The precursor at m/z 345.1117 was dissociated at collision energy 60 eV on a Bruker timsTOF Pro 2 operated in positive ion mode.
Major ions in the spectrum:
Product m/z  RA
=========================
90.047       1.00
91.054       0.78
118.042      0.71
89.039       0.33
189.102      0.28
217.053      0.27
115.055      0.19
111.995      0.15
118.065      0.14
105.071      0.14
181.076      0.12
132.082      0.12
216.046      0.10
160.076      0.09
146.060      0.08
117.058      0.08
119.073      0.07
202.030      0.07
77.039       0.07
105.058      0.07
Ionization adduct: [M+H]+. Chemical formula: C17H17ClN4O2. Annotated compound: 4-(4-{[(3-chloropyridin-2-yl)amino]methyl}benzoyl)piperazin-2-one. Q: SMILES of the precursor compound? c1cc(C(=O)N2CCNC(=O)C2)ccc1CNc1ncccc1Cl.
